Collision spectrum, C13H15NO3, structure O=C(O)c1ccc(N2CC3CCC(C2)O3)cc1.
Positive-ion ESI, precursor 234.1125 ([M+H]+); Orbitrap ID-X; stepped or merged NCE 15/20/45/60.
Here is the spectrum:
strong (>30%): 234.1122 [C13H16NO3+]
medium (5-30%): 150.0549 [C8H8NO2+] 130.0650 [C9H8N+] 132.0807 [C9H10N+] 117.0572 [C8H7N+] 216.1020 [C13H14NO2+] 176.0707 [C10H10NO2+]
weak (<5%): 79.0540 [C6H7+] 148.0393 [C8H6NO2+] 95.0489 [C6H7O+] 144.0808 [C10H10N+] 188.0707 [C11H10NO2+] 65.0383 [C5H5+] 106.0650 [C7H8N+] 71.0490 [C4H7O+] 164.0707 [C9H10NO2+]
